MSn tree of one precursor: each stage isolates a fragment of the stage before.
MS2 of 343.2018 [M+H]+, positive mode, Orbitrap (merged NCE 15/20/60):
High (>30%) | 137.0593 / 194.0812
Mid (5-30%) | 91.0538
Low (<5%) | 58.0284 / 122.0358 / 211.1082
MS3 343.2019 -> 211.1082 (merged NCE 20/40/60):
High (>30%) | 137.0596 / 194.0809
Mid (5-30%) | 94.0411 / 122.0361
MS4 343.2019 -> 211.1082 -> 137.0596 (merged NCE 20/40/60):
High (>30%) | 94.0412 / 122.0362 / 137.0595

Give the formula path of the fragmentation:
C20H27N2O3+ -(C10H12)-> C10H15N2O3+ -(C2H6N2O)-> C8H9O2+
formula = C20H26N2O3
name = 2-(2-methoxy-4-{[(1-phenylbutyl)amino]methyl}phenoxy)acetamide
smiles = CCCC(NCc1ccc(OCC(N)=O)c(OC)c1)c1ccccc1
